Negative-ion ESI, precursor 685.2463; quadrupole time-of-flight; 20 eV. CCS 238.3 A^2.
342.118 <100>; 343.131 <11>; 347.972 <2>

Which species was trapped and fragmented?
[2M-H]-
What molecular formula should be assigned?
C14H16F3N5O2
Label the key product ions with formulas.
342.118 C14H15F3N5O2-
